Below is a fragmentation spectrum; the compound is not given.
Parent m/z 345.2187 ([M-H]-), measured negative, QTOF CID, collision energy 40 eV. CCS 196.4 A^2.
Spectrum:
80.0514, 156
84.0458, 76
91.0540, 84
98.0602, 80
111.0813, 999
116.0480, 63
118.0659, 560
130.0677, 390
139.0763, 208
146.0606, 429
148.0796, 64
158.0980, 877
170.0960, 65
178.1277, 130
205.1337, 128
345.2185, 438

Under [M-H]-, neutral M equals 345.2187 + 1.0073 = 346.2260 Da.
18 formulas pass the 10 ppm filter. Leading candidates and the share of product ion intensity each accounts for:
C20H30N2O3 +1.0 ppm, 92%
C18H27FN6 -6.2 ppm, 86%
C16H26N8O +8.7 ppm, 91%
The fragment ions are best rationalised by C20H30N2O3 (delta +1.0 ppm, RDBE 7).
Here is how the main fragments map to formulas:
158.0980 C11H12N-, loss of C9H17NO3
146.0606 C9H8NO-, loss of C11H21NO2
130.0677 C9H8N-, loss of C11H21NO3
118.0659 C8H8N-, loss of C12H21NO3
111.0813 C7H11O-, loss of C13H18N2O2
Putative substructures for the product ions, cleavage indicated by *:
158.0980 *C1CC(*)N(Cc2ccccc2)C1
146.0606 *C(O)CN(*)Cc1ccccc1
118.0659 *CN(*)Cc1ccccc1
111.0813 *C(O)C1CCCCC1
Identification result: N-[(1-benzyl-4-hydroxypyrrolidin-2-yl)methyl]-2-cyclohexyl-2-hydroxyacetamide (C20H30N2O3) with SMILES O=C(NCC1CC(O)CN1Cc1ccccc1)C(O)C1CCCCC1.
